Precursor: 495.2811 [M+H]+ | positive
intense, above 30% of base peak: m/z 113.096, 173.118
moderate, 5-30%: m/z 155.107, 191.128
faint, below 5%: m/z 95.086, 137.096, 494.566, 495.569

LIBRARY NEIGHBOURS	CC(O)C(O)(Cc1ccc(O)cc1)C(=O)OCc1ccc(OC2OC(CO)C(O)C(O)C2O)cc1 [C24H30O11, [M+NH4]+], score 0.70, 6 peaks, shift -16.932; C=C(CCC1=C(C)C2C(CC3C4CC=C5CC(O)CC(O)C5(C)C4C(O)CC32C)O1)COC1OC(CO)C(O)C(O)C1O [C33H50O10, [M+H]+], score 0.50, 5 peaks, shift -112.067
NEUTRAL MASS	494.2727
FORMULA	C23H42O11
FRAGMENTS	191.128 C9H19O4+, 173.118 C9H17O3+, 155.107 C9H15O2+, 137.096 C9H13O+, 113.096 C7H13O+, 95.086 C7H11+
CLASS	Organic oxygen compounds > Organooxygen compounds > Carbohydrates and carbohydrate conjugates
SMILES	CCC(C)C(CC(O)CC(=O)O)OC(=O)CC(O)CC(OC1OC(CO)C(O)C1O)C(C)CC
INSTRUMENT	Orbitrap ID-X
COLLISION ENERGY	NCE 20%
